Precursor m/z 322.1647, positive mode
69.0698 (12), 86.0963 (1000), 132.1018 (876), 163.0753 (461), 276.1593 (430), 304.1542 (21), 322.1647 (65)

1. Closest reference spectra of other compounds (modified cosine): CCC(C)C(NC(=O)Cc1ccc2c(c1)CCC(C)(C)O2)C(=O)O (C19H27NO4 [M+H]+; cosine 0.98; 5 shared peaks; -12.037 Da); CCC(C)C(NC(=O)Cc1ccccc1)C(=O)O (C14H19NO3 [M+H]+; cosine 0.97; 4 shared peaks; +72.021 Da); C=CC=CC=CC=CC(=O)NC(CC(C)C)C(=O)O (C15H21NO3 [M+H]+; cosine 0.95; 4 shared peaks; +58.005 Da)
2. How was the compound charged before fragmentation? [M+H]+
3. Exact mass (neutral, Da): 321.1576
4. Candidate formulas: C15H25F2NO2S (+0.1 ppm), C17H23NO5 (-0.6 ppm), C13H19F4N5 (-0.7 ppm), C12H24ClN5O3 (+2.0 ppm), C18H24FNOS (+3.6 ppm); 14 CHNOPSFCl formulas within 5 ppm
5. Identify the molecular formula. C17H23NO5
6. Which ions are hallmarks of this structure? 86.0963 = leucine/isoleucine immonium
7. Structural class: Organic acids and derivatives / Carboxylic acids and derivatives
8. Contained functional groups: carboxylic acid, amide, benzene ring
9. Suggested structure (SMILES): CCC(C)C(NC(=O)Cc1ccc2c(c1)OCCCO2)C(=O)O
10. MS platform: Orbitrap ID-X
11. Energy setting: NCE 20%
